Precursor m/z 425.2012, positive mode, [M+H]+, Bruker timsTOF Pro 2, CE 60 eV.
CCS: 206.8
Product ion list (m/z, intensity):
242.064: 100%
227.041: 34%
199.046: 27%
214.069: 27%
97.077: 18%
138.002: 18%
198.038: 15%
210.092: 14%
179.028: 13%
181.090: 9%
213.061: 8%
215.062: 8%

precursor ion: C23H29N4O2S+
formula: C23H28N4O2S
smiles: Cc1ccc(Sc2ncccc2C(=O)N2CCN(CC(=O)NC3CC3)CC2)c(C)c1
